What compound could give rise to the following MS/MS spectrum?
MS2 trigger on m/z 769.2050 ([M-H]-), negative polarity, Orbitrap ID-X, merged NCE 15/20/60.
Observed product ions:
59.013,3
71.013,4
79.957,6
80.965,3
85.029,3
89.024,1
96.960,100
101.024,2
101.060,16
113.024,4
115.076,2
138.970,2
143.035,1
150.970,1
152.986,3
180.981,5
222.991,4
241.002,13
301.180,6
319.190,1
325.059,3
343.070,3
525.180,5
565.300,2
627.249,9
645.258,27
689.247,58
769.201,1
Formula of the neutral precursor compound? C31H46O18S2
State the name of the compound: Carboxyatractyloside
Any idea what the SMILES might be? C=C1C2CCC3C4(C)CC(OC5OC(CO)C(OS(=O)(=O)O)C(OS(=O)(=O)O)C5OC(=O)CC(C)C)CC(C(=O)O)(C(=O)O)C4CCC3(C2)C1O
